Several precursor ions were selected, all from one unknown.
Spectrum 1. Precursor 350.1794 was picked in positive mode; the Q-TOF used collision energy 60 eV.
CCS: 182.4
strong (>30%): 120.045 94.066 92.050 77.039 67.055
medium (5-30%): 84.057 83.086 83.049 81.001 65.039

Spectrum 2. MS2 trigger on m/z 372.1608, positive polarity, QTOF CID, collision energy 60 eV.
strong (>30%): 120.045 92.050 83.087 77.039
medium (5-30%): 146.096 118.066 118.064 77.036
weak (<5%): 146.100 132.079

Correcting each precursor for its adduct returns 349.1721 from 350.1794 as [M+H]+, 349.1716 from 372.1608 as [M+Na]+.
Chemical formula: C19H27NO3S. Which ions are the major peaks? from the [M+Na]+ precursor, 120.045 C7H6NO+, 118.066 C8H8N+, 92.050 C6H6N+, 83.087 C6H11+, 77.039 C6H5+. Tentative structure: CS(=O)(=O)CC1(CC(=O)N(c2ccccc2)C2CCCCC2)CC1.
